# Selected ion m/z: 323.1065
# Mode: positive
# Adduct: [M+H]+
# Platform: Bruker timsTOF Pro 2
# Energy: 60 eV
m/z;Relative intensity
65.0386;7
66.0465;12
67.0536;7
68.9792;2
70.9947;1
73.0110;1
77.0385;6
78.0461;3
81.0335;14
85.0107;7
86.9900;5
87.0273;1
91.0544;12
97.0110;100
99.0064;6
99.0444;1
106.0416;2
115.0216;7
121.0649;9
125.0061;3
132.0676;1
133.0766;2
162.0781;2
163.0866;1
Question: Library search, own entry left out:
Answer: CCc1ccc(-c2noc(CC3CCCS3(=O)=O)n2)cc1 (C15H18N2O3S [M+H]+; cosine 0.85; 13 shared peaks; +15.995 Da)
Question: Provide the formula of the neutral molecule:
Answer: C15H18N2O4S
Question: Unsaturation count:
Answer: 8
Question: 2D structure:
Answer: COc1cc(C)cc(-c2noc(CC3CCCS3(=O)=O)n2)c1
